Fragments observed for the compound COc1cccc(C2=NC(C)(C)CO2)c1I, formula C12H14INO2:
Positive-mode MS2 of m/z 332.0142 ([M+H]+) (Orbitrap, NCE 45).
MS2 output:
260.9403 = 100, 151.0628 = 64, 259.9564 = 45, 55.0542 = 25, 133.0522 = 23, 190.0863 = 18, 332.0140 = 17, 78.0463 = 15
